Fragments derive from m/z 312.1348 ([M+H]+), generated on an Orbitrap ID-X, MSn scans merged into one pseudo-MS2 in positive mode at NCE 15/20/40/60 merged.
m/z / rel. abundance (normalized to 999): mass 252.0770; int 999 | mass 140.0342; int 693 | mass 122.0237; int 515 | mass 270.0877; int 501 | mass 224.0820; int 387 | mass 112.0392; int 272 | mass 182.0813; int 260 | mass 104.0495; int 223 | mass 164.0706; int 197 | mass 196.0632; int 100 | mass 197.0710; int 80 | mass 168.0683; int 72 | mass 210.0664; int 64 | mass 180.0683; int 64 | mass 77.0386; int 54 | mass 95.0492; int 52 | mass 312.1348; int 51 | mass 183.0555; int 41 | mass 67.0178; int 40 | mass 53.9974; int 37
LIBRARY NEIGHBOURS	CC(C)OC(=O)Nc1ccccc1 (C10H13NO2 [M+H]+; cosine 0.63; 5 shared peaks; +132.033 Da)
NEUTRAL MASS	311.1270
FORMULA	C17H17N3O3
NEUTRAL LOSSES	C3H6 (propene) to 270.0877
DIAGNOSTIC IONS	77.0386 = phenyl
SMILES	CC(C)Oc1ncccc1C(=O)Nc1ccc2c(c1)CC(=O)N2
